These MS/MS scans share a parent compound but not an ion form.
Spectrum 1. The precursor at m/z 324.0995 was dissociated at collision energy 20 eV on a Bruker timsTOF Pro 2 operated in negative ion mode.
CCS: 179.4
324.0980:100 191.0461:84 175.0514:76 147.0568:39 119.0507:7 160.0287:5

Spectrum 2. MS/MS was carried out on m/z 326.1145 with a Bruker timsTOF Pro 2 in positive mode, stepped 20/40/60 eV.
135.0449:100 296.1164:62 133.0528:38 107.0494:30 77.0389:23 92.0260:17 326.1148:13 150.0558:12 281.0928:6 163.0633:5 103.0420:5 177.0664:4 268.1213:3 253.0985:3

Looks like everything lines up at 325.1068 from 324.0995 as [M-H]-, 325.1072 from 326.1145 as [M+H]+ neutral.
{"formula": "C17H15N3O4", "fragments": "from the [M-H]- precursor, 175.0514 C9H7N2O2-, 160.0287 C8H4N2O2-, 147.0568 C8H7N2O-, 119.0507 C8H7O-", "smiles": "o1nc(NC(=O)c2cccc(OC)c2)c(-c2ccc(OC)cc2)n1"}
